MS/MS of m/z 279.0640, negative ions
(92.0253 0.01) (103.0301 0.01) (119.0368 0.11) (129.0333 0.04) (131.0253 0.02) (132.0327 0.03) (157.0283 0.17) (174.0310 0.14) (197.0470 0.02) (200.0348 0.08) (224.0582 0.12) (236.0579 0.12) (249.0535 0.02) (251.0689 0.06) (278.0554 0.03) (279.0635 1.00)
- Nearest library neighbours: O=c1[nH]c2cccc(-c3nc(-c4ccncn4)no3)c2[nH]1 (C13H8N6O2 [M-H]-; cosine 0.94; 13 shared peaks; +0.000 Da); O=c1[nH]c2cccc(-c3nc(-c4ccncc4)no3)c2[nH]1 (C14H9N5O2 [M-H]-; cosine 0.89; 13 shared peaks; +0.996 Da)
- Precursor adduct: [M-H]-
- Mass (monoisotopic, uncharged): 280.0709
- Which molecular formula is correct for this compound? C13H8N6O2
- 2D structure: O=c1[nH]c2cccc(-c3nc(-c4cnccn4)no3)c2[nH]1
- Instrument: Bruker timsTOF Pro 2
- CE: 20/40/60 eV combined
- Collision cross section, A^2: 163.9
